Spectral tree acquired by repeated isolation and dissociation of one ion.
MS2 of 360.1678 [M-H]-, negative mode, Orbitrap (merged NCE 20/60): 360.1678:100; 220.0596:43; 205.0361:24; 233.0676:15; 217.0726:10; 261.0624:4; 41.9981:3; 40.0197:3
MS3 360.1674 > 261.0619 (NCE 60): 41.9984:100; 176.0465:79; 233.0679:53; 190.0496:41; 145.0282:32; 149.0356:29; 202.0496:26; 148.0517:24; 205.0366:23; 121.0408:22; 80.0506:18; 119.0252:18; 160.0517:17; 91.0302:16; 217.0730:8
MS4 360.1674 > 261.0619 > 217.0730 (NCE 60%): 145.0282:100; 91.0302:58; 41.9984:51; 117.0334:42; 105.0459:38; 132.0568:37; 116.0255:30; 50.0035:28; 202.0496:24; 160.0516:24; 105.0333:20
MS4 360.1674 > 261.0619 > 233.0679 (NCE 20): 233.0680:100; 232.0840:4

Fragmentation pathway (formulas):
C17H22N5O4- -(C6H13N)-> C11H9N4O4- -(CO2)-> C10H9N4O2-
C17H22N5O4- -(C6H13N)-> C11H9N4O4- -(CO)-> C10H9N4O3-
1. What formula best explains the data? C17H23N5O4
2. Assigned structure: Cn1c(=O)c2nc(CCC(=O)NC3CCCCC3)c(=O)[nH]c2n(C)c1=O
